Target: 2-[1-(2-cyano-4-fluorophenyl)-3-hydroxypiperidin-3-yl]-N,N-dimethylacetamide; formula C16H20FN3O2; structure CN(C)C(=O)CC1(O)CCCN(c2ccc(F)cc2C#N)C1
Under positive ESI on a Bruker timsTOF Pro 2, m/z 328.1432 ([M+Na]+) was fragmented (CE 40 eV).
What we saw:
113.0285: 5, 121.0631: 3, 123.0588: 3, 128.0546: 3, 155.0278: 6,
241.0747: 100, 242.0730: 6, 242.0899: 3, 242.1021: 2, 328.1473: 25
Collision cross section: 171.2
